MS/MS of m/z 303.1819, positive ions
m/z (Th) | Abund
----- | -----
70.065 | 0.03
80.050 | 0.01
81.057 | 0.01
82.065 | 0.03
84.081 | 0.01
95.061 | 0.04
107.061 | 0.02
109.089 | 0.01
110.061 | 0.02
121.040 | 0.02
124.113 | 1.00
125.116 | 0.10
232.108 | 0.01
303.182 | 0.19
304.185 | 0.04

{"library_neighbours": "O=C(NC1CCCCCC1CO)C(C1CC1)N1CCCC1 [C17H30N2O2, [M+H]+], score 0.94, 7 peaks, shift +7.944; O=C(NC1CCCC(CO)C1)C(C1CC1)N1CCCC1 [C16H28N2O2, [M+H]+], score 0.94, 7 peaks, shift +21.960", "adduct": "[M+H]+", "formula": "C16H22N4O2", "smiles": "O=C(CNC(=O)C(C1CC1)N1CCCC1)Nc1cccnc1", "instrument": "Bruker timsTOF Pro 2", "collision_energy": "stepped 20/40/60 eV", "ccs": "179.4"}
